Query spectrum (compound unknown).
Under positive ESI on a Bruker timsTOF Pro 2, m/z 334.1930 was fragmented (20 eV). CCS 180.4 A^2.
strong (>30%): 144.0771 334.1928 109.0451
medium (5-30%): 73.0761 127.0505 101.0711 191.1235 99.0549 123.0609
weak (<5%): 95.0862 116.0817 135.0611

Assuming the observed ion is [M+H]+, M is 334.1930 - 1.0073 = 333.1857 Da.
A 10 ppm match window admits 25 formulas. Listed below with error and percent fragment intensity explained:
C18H24FN3O2 +1.4 ppm, 93%
C15H25F2N3O3 -2.0 ppm, 87%
C10H23N9O4 -4.7 ppm, 66%
C15H28FN3O2S -8.7 ppm, 87%
Assigned: C18H24FN3O2; ppm error +1.4; rings + double bonds 8.
Diagnostic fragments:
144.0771 C5H10N3O2+, loss of C13H15F
127.0505 C5H7N2O2+, loss of C13H18FN
109.0451 C7H6F+, loss of C11H19N3O2; fluorobenzyl
101.0711 C4H9N2O+, loss of C14H16FNO
73.0761 C3H9N2+, loss of C15H16FNO2
Interpreted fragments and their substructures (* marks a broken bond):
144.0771 *NC(=O)N1CCNC(=O)C1
127.0505 *C(=O)N1CCNC(=O)C1
101.0711 *N1CCNC(=O)C1
Solution: N-{[1-(4-fluorophenyl)cyclohexyl]methyl}-3-oxopiperazine-1-carboxamide (C18H24FN3O2), SMILES O=C1CN(C(=O)NCC2(c3ccc(F)cc3)CCCCC2)CCN1.
